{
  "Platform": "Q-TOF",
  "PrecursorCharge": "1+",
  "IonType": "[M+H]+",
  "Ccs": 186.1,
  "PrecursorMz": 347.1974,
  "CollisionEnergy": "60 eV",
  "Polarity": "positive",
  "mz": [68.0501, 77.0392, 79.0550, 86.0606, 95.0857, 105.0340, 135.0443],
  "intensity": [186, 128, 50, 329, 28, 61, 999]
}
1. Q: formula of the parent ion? C19H27N2O4+
2. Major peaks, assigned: 135.0443 C8H7O2+; 86.0606 C4H8NO+; 68.0501 C4H6N+
3. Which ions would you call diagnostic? 77.0392 = phenyl
4. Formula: C19H26N2O4
5. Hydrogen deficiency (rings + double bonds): 8
6. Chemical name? (2R,4S)-N-{[1-(1,3-dioxaindan-5-yl)cyclohexyl]methyl}-4-hydroxypyrrolidine-2-carboxamide
7. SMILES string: O=C(NCC1(c2ccc3c(c2)OCO3)CCCCC1)C1CC(O)CN1
